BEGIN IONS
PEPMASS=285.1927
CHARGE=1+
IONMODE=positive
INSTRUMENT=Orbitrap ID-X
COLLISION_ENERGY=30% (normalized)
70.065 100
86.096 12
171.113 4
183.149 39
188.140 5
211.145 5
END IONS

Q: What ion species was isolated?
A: [M+H]+
Q: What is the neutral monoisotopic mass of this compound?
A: 284.1848
Q: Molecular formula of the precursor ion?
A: C13H25N4O3+
Q: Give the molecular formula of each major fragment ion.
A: 211.145 C11H19N2O2+, 188.140 C8H18N3O2+, 183.149 C10H19N2O+, 86.096 C5H12N+, 70.065 C4H8N+
Q: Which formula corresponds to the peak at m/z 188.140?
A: C8H18N3O2+
Q: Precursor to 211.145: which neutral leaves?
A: C2H6N2O
Q: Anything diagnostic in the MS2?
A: 86.096 = leucine/isoleucine immonium, 70.065 = pyrrolinium (proline/pyrrolidine immonium)
Q: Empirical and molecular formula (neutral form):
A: C13H24N4O3
Q: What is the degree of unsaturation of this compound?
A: 4
Q: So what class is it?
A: Organic acids and derivatives > Carboxylic acids and derivatives > Amino acids, peptides, and analogues
Q: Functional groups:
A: amide, secondary amine, pyrrolidine
Q: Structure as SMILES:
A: O=C(N)CNC(=O)C(CC(C)C)NC(=O)C1CCCN1
Q: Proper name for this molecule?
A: Melanostatin
Q: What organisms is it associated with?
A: Streptomyces clavifer
